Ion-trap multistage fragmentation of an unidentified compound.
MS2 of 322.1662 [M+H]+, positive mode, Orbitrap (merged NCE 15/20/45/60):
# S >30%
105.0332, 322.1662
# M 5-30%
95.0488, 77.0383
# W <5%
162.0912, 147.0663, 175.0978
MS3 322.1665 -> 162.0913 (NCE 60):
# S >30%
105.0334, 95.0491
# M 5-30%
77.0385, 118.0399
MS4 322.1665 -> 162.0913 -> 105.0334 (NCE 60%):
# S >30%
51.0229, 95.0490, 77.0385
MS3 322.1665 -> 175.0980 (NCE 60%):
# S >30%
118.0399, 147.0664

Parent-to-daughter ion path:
C18H20N5O+ -(C8H8N4)-> C10H12NO+ -(C3H7N)-> C7H5O+
C18H20N5O+ -(C9H9NO)-> C9H11N4+
{"formula": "C18H19N5O", "smiles": "O=C(c1ccccc1)N1CCCN(c2ncnc3[nH]ccc23)CC1"}
